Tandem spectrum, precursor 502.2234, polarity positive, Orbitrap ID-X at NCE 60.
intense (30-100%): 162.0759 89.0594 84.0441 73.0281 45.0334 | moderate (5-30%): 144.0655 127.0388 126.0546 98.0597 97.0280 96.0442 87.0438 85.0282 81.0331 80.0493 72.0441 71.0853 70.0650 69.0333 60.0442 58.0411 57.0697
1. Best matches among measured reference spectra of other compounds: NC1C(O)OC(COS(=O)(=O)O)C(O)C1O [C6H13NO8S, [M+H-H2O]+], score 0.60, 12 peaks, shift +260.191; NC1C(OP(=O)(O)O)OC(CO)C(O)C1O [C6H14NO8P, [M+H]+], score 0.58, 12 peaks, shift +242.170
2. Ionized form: [M+H]+
3. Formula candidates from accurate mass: C24H32F4N3O2P (-1.4 ppm), C18H35N3O13 (-1.7 ppm), C22H32F5NO6 (+2.3 ppm); 121 CHNOPSFCl formulas within 5 ppm
4. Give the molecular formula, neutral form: C18H35N3O13
5. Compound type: Organooxygen compounds / Carbohydrates and carbohydrate conjugates
6. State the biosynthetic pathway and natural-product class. Carbohydrates > Polyols > Amino cyclitols
7. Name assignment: D-Glucosaminide
8. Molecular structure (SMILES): NC1C(OC2C(CO)OC(OC3C(CO)OC(O)C(N)C3O)C(N)C2O)OC(CO)C(O)C1O
